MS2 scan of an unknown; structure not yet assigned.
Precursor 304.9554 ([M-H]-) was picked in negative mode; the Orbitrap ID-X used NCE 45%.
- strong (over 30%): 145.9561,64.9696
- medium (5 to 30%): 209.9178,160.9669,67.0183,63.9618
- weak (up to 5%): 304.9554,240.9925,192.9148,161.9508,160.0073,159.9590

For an [M-H]- ion, the uncharged species has mass 304.9554 + 1.0073 = 305.9627 Da.
Candidate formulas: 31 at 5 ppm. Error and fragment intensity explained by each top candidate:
C9H8ClN2O4PS -1.4 ppm, 100%
C7H6Cl2F2N2O5 +1.6 ppm, 59%
C10H8Cl2N2O3S -1.9 ppm, 100%
Equal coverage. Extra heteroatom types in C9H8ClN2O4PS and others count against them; C10H8Cl2N2O3S stands (-1.9 ppm, RDBE 7).
Which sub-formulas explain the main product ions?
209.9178 C5H2Cl2NO2S-, loss of C5H5NO
145.9561 C5H2Cl2N-, loss of C5H5NO3S
67.0183 C4H3O-, loss of C6H4Cl2N2O2S
64.9696 HO2S-, loss of C10H6Cl2N2O
63.9618 O2S-, loss of C10H7Cl2N2O
Suggested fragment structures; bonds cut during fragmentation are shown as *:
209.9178 *S(=O)(=O)c1cnc(Cl)c(Cl)c1
145.9561 *c1cnc(Cl)c(Cl)c1
67.0183 *c1ccco1
The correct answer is 5,6-dichloro-N-(furan-2-ylmethyl)pyridine-3-sulfonamide, C10H8Cl2N2O3S, SMILES O=S(=O)(NCc1ccco1)c1cnc(Cl)c(Cl)c1.
